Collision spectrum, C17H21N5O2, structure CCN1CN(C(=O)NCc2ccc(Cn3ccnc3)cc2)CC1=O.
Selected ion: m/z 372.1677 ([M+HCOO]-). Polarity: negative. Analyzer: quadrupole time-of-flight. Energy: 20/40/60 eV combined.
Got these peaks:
S, >30%: 212.083 326.162
M, 5-30%: 113.072
CCS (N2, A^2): 191.6
